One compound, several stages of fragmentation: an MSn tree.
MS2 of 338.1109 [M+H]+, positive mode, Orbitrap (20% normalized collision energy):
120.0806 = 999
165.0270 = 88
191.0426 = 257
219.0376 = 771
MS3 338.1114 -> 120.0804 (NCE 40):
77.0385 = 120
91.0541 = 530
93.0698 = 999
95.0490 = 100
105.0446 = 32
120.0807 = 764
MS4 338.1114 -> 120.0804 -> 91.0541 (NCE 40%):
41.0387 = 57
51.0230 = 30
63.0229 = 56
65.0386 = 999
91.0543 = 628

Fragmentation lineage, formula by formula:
C16H15F3N3O2+ -(C8H5F3N2O2)-> C8H10N+ -(CH3N)-> C7H7+
Q: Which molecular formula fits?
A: C16H14F3N3O2
Q: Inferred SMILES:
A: CC(C(=O)N1Cc2ccccc2C1)n1nc(C(F)(F)F)ccc1=O
